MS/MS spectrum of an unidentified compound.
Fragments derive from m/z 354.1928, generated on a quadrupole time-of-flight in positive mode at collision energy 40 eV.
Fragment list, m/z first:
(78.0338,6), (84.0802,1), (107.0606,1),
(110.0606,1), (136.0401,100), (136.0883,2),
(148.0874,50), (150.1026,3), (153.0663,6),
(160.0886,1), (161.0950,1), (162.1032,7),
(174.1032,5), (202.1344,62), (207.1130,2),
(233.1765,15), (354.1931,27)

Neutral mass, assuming [M+H]+: 354.1928 - 1.0073 = 353.1855 Da.
Elemental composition C19H23N5O2 (+1.0 ppm, RDBE 11), picked from 34 formulas within 10 ppm.
Taking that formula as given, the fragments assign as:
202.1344 C12H16N3+, loss of C7H8N2O2
174.1032 C10H12N3+, loss of C9H12N2O2
162.1032 C9H12N3+, loss of C10H12N2O2
153.0663 C7H9N2O2+, loss of C12H15N3
150.1026 C8H12N3+, loss of C11H12N2O2
148.0874 C8H10N3+, loss of C11H14N2O2
136.0401 C7H6NO2+, loss of C12H18N4
78.0338 C5H4N+, loss of C14H20N4O2
The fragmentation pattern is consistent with C1(CNC(=O)c2cnccc2OC)CCCN1c1ncnc2c1CCC2, formula C19H23N5O2.
Why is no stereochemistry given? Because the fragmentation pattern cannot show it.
